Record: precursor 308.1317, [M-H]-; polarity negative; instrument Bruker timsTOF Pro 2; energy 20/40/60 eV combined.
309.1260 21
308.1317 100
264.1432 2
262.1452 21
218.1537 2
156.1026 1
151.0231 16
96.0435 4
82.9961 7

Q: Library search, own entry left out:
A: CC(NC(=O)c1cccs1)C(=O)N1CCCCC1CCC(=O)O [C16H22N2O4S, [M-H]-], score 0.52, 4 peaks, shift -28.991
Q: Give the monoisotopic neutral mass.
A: 309.1399
Q: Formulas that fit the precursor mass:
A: C17H16FN5 (0.0 ppm), C16H23NO3S (-2.9 ppm), C16H20FNO4 (+4.3 ppm); 27 CHNOPSFCl formulas within 10 ppm
Q: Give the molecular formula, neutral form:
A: C16H23NO3S
Q: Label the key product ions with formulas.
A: 151.0231 C8H7OS-; 82.9961 C4H3S-
Q: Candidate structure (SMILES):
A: CC(Cc1cccs1)C(=O)N1CCCC(CCC(=O)O)C1
